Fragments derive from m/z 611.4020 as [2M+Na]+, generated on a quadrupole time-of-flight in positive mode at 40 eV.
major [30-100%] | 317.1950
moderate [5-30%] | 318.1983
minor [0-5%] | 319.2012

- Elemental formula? C15H26N4O2
